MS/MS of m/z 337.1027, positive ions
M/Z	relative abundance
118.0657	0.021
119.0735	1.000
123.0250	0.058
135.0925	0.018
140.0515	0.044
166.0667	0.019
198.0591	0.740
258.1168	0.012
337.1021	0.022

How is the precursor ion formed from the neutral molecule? [M+H]+
Formulas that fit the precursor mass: C10H23Cl2FN4OS (+0.2 ppm), C16H17FN2O3S (+3.1 ppm), C15H16F4O4 (-9.1 ppm); 94 CHNOPSFCl formulas within 10 ppm
MolecularFormula: C16H17FN2O3S
Determine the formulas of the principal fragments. 140.0515 C7H7FNO+, 123.0250 C7H4FO+
What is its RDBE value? 9
Which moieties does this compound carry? amide; aniline nitrogen; sulfonamide; benzene ring; aryl fluoride
Candidate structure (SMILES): CC(NC(=O)c1ccc(F)cc1)c1ccccc1NS(C)(=O)=O
Instrument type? Bruker timsTOF Pro 2
Energy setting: 20 eV
Collision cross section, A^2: 174.6
